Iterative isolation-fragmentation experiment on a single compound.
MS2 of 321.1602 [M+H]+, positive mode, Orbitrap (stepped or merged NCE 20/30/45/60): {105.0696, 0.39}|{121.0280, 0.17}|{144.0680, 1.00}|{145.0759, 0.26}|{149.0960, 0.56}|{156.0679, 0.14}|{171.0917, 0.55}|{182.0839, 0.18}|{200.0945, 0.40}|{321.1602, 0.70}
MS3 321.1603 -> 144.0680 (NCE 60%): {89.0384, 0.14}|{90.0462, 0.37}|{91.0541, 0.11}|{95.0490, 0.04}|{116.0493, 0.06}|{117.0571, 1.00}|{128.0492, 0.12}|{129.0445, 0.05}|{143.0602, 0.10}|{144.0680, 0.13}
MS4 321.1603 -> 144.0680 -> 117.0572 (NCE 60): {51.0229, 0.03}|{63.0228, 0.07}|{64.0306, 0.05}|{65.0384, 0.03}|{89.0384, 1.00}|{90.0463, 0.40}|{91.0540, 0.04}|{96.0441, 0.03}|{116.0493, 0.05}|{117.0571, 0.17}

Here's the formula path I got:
C20H21N2O2+ -(C11H13O2)-> C9H8N2+ -(CHN)-> C8H7N+
FORMULA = C20H20N2O2
SMILES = Cc1ccc(OC(C)C(=O)Nc2cccc3cccnc23)c(C)c1
